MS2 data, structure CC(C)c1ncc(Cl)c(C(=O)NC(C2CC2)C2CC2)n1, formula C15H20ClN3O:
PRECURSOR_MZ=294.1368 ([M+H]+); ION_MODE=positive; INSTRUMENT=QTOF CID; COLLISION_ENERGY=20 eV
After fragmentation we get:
STRONG: 294.137 [C15H21ClN3O+]	157.053 [C7H10ClN2+] | MEDIUM: 110.097 [C7H12N+]	200.059 [C8H11ClN3O+]	95.086 [C7H11+]	212.058 [C9H11ClN3O+] | WEAK: 67.055 [C5H7+]	93.070 [C7H9+]	199.101	183.066	197.083
